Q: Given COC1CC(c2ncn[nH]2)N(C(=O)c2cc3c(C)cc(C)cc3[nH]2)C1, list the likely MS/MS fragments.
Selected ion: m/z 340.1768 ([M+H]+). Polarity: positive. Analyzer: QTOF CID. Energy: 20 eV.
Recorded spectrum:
Intense, > 30 % at m/z 169.1091,172.0765,195.0884.
Moderate, 5–30 % at m/z 96.0561,340.1772.
Faint, ≤ 5 % at m/z 146.0971.
CCS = 185.0
